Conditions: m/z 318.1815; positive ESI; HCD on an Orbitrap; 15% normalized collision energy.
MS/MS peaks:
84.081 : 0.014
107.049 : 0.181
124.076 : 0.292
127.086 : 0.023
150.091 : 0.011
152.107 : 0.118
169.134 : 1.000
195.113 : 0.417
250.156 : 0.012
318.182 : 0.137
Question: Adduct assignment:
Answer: [M+H]+
Question: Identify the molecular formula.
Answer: C17H23N3O3
Question: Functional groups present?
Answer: amide; phenol; urea; benzene ring; piperidine
Question: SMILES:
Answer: O=C(NCc1cccc(O)c1)NC1CCN(C(=O)C2CC2)CC1
